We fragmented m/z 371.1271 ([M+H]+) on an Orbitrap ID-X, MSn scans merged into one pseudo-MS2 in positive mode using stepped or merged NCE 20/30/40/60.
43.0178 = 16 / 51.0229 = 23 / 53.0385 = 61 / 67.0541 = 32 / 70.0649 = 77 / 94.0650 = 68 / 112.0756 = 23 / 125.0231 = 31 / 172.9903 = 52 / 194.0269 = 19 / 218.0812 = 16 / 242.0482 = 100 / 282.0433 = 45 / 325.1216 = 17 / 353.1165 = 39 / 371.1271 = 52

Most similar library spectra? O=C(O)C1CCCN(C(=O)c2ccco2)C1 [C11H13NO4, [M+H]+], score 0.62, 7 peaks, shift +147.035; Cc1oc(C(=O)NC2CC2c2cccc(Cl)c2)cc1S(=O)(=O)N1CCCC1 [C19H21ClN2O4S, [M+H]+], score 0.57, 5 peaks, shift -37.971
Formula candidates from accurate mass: C16H22N2O6S (-0.1 ppm), C14H24F2N2O3S2 (+0.5 ppm), C18H19N4O3P (+0.9 ppm), C18H27O2PS2 (+2.2 ppm), C10H23N6O5PS (+2.7 ppm); 61 CHNOPSFCl formulas within 5 ppm
Chemical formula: C16H22N2O6S
What's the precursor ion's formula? C16H23N2O6S+
Give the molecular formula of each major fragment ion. 242.0482 C10H12NO4S+, 94.0650 C6H8N+, 70.0649 C4H8N+
Assign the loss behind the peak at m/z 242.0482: C6H11NO2
Functional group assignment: carboxylic acid, amide, sulfonamide, piperidine, pyrrolidine, furan
Please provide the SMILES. Cc1oc(C(=O)N2CCCC(C(=O)O)C2)cc1S(=O)(=O)N1CCCC1
